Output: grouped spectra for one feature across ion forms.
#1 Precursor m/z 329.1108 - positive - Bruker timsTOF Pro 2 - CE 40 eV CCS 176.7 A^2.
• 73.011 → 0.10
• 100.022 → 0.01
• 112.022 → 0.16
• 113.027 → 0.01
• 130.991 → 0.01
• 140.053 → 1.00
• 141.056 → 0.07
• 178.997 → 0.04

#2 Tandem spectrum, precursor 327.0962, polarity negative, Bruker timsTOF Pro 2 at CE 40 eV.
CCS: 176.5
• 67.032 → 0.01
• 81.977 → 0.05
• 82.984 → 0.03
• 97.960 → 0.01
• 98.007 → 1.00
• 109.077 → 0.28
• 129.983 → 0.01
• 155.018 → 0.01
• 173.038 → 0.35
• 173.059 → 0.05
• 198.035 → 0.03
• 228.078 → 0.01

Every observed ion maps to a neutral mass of 328.1035 from 329.1108 as [M+H]+, 328.1035 from 327.0962 as [M-H]-.
Candidate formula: C13H20N4O2S2. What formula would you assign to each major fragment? from the [M-H]- precursor, 198.035 C7H8N3O2S-, 173.038 C6H9N2O2S-, 109.077 C6H9N2-, 98.007 C4H4NS-, 81.977 C3NS-. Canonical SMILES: CC(C)n1cc(S(=O)(=O)NC(CC)c2ncc(C)s2)cn1.
